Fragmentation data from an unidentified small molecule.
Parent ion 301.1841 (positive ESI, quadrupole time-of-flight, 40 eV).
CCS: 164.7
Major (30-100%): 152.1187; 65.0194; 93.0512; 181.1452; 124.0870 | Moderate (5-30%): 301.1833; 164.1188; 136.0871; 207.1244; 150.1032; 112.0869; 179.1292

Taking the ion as [M+H]+, the neutral mass is 301.1841 - 1.0073 = 300.1768 Da.
Q: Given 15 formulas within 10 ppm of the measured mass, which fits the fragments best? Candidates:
C9H20N10O2 -0.8 ppm, 66%
C14H22F2N4O +2.2 ppm, 100%
C12H27F2N2O2P -3.3 ppm, 100%
C7H19F3N10 +7.3 ppm, 86%
Tie-break: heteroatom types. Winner C14H22F2N4O (+2.2 ppm, RDBE 5); runner-up C12H27F2N2O2P needs more element kinds.
Formulas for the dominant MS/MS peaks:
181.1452 C9H17N4+, loss of C5H6F2O
164.1188 C9H14N3+, loss of C5H9F2NO
152.1187 C8H14N3+, loss of C6H9F2NO
124.0870 C6H10N3+, loss of C8H13F2NO
93.0512 C4H7F2+, loss of C10H16N4O
Putative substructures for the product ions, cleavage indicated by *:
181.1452 *N1CCCC(c2nncn2CC)C1
164.1188 *CCCC(C*)c1nncn1CC
93.0512 *C(C)(C)C(F)F
Correct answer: CCn1cnnc1C1CCCN(C(=O)C(C)(C)C(F)F)C1 with formula C14H22F2N4O
FYI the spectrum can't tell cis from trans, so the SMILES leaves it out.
